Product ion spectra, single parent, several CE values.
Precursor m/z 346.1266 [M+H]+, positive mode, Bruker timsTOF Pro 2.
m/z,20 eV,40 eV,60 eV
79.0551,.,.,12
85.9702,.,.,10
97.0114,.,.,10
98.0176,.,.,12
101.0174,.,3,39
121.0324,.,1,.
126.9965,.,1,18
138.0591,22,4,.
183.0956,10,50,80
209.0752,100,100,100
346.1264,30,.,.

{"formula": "C14H23N3O3S2", "smiles": "c1(NC(=O)NCCS(=O)(=O)CC)ncc(C2CCCCC2)s1"}
